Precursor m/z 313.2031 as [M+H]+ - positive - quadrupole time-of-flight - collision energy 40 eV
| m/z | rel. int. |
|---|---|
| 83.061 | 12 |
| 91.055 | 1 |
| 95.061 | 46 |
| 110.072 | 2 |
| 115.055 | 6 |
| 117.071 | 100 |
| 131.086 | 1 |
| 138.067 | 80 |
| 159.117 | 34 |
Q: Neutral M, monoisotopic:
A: 312.1950
Q: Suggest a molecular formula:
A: C18H24N4O
Q: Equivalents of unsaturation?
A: 9
Q: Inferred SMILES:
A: CC(C)c1ccc2c(c1)C(NC(=O)NCc1ccnn1C)CC2
Q: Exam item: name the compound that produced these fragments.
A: 1-[(1-methyl-1H-pyrazol-5-yl)methyl]-3-[6-(propan-2-yl)-2,3-dihydro-1H-inden-1-yl]urea
